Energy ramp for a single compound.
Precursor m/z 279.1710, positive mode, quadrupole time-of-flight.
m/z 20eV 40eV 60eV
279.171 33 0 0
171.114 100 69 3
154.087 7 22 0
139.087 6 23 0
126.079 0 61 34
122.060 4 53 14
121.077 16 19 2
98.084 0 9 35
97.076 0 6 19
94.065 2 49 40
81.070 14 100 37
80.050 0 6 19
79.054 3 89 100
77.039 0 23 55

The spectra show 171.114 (C8H15N2O2+) as the strongest signal at low energy, with 79.054 (C6H7+) taking its place at high energy.
Ion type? [M+H]+
Which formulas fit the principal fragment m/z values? 171.114 C8H15N2O2+; 139.087 C7H11N2O+; 126.079 C6H10N2O+; 121.077 C7H9N2+; 98.084 C5H10N2+; 97.076 C5H9N2+; 81.070 C6H9+; 79.054 C6H7+
Give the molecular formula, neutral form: C15H22N2O3
Candidate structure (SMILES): COCC1(c2noc(C3CC3C3CC3)n2)CCOCC1
